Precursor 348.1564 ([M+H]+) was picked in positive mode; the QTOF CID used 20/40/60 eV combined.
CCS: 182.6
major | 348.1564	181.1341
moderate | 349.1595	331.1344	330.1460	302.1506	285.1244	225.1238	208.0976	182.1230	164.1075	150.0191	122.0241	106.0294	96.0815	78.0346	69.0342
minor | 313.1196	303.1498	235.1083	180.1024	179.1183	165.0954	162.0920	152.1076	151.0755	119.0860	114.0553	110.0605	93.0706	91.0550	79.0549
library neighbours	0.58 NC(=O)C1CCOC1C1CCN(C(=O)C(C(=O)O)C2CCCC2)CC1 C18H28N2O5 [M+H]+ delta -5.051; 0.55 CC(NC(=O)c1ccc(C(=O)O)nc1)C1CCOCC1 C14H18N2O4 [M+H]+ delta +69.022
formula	C17H21N3O5
precursor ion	C17H22N3O5+
fragments	330.1460 C17H20N3O4+; 302.1506 C16H20N3O3+; 285.1244 C16H17N2O3+; 225.1238 C11H17N2O3+; 208.0976 C11H14NO3+; 181.1341 C10H17N2O+; 150.0191 C7H4NO3+; 122.0241 C6H4NO2+
neutral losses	H2O (water) to 330.1460; CH2O2 (formic acid (or H2O + CO)) to 302.1506
smiles	NC(=O)C1CCOC1C1CCN(C(=O)c2ccc(C(=O)O)nc2)CC1
